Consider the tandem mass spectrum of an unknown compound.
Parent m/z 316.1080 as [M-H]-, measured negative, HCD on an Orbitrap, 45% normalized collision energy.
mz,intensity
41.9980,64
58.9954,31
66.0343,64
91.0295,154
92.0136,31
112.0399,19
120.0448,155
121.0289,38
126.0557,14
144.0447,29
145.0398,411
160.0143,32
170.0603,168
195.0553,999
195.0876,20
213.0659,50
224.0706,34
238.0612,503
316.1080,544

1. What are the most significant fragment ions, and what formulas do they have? 238.0612 C13H8N3O2-, 195.0553 C12H7N2O-, 120.0448 C7H6NO-, 91.0295 C5H3N2-, 41.9980 CNO-
2. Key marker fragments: 41.9980 = cyanate
3. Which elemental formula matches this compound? C19H15N3O2
4. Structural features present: amide; benzene ring; pyridine
5. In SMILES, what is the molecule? O=C(Nc1cccc(NC(=O)c2ccccc2)n1)c1ccccc1
